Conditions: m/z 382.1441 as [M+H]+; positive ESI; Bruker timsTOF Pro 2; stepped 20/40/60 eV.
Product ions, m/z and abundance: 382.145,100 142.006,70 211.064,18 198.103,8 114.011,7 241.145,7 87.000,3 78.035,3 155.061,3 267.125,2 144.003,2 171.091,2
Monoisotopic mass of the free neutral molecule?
381.1356
Any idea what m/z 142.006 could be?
C6H5ClNO+
Proposed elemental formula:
C20H20ClN5O
DBE:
13
Please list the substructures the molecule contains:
amide; aniline nitrogen; benzene ring; piperazine; pyrimidine; aryl chloride
SMILES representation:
n1(C)cc(Cl)cc1C(=O)N1CCN(c2ccnc(-c3ccccc3)n2)CC1
Substance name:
4-[4-(4-chloro-1-methyl-1H-pyrrole-2-carbonyl)piperazin-1-yl]-2-phenylpyrimidine
